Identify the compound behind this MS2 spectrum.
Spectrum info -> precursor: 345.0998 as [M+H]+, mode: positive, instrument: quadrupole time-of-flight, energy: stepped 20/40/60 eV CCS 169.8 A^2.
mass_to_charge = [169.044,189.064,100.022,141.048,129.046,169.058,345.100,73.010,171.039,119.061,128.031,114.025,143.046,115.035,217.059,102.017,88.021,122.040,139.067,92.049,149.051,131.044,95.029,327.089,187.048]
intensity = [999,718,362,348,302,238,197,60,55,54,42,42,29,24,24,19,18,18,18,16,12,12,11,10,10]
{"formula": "C14H15F3N4OS", "name": "N-methyl-N-(4-methyl-1,3-thiazol-2-yl)-2-[3-(trifluoromethyl)-1H,4H,5H,6H-cyclopenta[c]pyrazol-1-yl]acetamide", "smiles": "Cc1csc(N(C)C(=O)Cn2nc(C(F)(F)F)c3c2CCC3)n1"}
